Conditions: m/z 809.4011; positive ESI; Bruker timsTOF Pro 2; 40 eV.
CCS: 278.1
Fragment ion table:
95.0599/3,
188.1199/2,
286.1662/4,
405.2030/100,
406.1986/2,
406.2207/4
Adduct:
[2M+H]+
Formula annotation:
C22H24N6O2
Any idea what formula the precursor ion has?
C44H49N12O4+
What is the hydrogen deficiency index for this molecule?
14
Substructures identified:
amide, aniline nitrogen, urea, benzene ring, imidazole
Proposed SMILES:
Cc1ccc(NC(=O)c2ccc(NCc3nccn3C)cc2)cc1N1CCNC1=O
